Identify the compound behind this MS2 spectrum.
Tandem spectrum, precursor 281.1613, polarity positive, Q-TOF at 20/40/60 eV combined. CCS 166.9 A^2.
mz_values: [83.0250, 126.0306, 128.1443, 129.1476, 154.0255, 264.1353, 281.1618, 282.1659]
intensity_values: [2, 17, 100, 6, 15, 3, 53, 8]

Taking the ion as [M+H]+, the neutral mass is 281.1613 - 1.0073 = 280.1540 Da.
10 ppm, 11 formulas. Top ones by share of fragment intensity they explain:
C13H20N4O3 +1.7 ppm, 91%
C11H22F2N4S +2.5 ppm, 89%
C11H25N2O4P -4.2 ppm, 89%
C8H21ClN8O +4.8 ppm, 89%
In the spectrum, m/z 83.0250 is attributed to C3H3N2O+ from C13H20N4O3, which C11H22F2N4S cannot reproduce.
Formula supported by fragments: C13H20N4O3, +1.7 ppm, RDBE 6.
Fragment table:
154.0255 C5H4N3O3+, loss of C8H17N
128.1443 C8H18N+, loss of C5H3N3O3
126.0306 C4H4N3O2+, loss of C9H17NO
Which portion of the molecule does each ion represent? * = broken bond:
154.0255 *C(=O)c1[nH]c(=O)[nH]c(=O)c1N
128.1443 *N1CCC(C(C)C)CC1
126.0306 *c1[nH]c(=O)[nH]c(=O)c1N
Formula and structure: C13H20N4O3; c1(C(=O)N2CCC(C(C)C)CC2)[nH]c(=O)[nH]c(=O)c1N
